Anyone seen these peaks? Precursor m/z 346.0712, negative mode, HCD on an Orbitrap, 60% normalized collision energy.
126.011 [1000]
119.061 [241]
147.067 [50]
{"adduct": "[M+HCOO]-", "neutral_mass": "301.0730", "formula": "C14H12ClN5O", "groups": "urea; benzene ring; aryl chloride", "smiles": "Cn1nnc2cc(NC(=O)Nc3ccc(Cl)cc3)ccc21"}
